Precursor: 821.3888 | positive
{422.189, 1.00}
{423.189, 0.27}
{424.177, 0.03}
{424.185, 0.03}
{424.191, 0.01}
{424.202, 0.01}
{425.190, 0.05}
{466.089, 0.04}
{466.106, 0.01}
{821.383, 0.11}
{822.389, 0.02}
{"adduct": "[2M+Na]+", "formula": "C22H29N3O2S", "instrument": "Bruker timsTOF Pro 2", "collision_energy": "20 eV", "ccs": "274.1"}
